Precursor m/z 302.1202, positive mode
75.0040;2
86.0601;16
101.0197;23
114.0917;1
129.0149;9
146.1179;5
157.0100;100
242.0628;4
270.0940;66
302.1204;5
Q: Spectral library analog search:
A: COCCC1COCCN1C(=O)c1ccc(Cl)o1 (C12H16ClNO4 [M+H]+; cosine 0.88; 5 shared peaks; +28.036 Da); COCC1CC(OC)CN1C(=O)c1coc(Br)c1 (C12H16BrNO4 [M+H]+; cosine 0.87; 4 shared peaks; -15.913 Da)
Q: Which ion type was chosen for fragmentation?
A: [M+H]+
Q: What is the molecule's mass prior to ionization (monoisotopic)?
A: 301.1126
Q: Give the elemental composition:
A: C14H17F2NO4
Q: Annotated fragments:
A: 270.0940 C13H14F2NO3+; 157.0100 C7H3F2O2+; 129.0149 C6H3F2O+; 101.0197 C5H3F2+; 86.0601 C4H8NO+
Q: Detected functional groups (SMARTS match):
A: amide, phenol, methoxy, benzene ring, morpholine, aryl fluoride
Q: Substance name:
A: 2,3-difluoro-4-[3-(2-methoxyethyl)morpholine-4-carbonyl]phenol
Q: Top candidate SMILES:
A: COCCC1COCCN1C(=O)c1ccc(O)c(F)c1F
Q: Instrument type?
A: Bruker timsTOF Pro 2
Q: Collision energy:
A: stepped 20/40/60 eV
Q: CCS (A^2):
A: 159.9
